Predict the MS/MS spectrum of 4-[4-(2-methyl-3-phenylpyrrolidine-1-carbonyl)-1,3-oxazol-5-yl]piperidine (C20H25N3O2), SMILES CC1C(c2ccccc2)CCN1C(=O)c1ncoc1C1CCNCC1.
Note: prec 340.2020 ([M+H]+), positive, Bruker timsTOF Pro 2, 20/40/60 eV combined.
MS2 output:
[340.203, 100] <C20H26N3O2+>
[323.176, 10] <C20H23N2O2+>
[179.082, 37] <C9H11N2O2+>
[162.128, 17] <C11H16N+>
[162.056, 5] <C9H8NO2+>
[161.072, 12] <C9H9N2O+>
[145.102, 12] <C11H13+>
[134.061, 10] <C8H8NO+>
[133.076, 4] <C8H9N2+>
[117.070, 8] <C9H9+>
[106.066, 13] <C7H8N+>
[91.055, 5] <C7H7+>
CCS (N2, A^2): 186.0
